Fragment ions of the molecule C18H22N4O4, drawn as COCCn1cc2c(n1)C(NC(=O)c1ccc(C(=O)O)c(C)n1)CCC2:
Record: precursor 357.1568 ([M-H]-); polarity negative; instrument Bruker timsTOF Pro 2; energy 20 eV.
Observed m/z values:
357.1561 56 C18H21N4O4-
313.1669 100 C17H21N4O2-
281.1403 22 C16H17N4O-
255.1248 6 C14H15N4O-
119.0621 3 C7H7N2-
Ion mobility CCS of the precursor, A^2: 208.1
